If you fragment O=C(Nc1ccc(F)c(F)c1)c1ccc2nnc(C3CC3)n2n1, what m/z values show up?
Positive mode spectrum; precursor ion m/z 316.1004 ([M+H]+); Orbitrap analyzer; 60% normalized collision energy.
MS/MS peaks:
strong (>30%): 128.0304 [C6H4F2N+]
medium (5-30%): 161.0821 [C8H9N4+] 101.0195 79.0288
weak (<5%): 56.0493 151.0613 156.0253 [C7H4F2NO+] 78.0336 105.0445 68.0493 121.0507 [C5H5N4+] 83.0601 55.0289 67.0289 94.0398
